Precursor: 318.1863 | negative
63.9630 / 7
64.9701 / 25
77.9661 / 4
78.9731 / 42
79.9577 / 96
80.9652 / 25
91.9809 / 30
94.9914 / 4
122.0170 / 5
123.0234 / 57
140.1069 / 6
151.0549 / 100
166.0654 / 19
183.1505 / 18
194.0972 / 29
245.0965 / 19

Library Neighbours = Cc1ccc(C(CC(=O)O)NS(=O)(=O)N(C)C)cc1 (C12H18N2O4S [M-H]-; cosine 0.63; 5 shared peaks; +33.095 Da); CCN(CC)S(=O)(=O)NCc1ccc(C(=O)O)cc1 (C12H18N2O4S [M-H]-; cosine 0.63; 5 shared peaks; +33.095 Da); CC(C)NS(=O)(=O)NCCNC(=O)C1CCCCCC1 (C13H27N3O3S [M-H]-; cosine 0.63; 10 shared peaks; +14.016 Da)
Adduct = [M-H]-
Candidate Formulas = C14H29N3O3S (+1.9 ppm), C17H25F4N (+4.0 ppm), C16H30ClNO3 (+6.8 ppm), C14H26FN3O4 (+8.9 ppm); 14 CHNOPSFCl formulas within 10 ppm
Formula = C14H29N3O3S
Rdbe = 2
Groups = amide; sulfonamide
Name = 2-cyclohexyl-N-{2-[(diethylsulfamoyl)amino]ethyl}acetamide
Smiles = CCN(CC)S(=O)(=O)NCCNC(=O)CC1CCCCC1
Instrument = Bruker timsTOF Pro 2
Collision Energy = 40 eV
Ccs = 179.3
